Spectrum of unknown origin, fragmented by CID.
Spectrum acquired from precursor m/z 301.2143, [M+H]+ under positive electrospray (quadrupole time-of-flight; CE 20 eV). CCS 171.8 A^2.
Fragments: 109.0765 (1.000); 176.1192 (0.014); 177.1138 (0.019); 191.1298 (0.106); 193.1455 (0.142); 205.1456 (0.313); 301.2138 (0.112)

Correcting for [M+H]+, the parent compound comes out at 301.2143 - 1.0073 = 300.2070 Da.
We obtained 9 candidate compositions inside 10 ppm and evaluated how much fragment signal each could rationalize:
C13H25FN6O -1.2 ppm, 72%
C16H24N6 +2.6 ppm, 100%
C13H28N6S -8.6 ppm, 72%
Assigned: C16H24N6; ppm error +2.6; rings + double bonds 8.
Breaking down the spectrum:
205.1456 C11H17N4+, loss of C5H8N2
193.1455 C10H17N4+, loss of C6H8N2
191.1298 C10H15N4+, loss of C6H10N2
109.0765 C6H9N2+, loss of C10H16N4
Give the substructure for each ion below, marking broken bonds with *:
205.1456 *CN1CCCC1c1ccc(N(C)C)nn1
193.1455 *N1CCCC1c1ccc(N(C)C)nn1
191.1298 *N1CCCC1c1ccc(N(C)C)nn1
109.0765 *Cc1cnn(C)c1C
Correct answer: Cc1c(CN2CCCC2c2ccc(N(C)C)nn2)cnn1C with formula C16H24N6
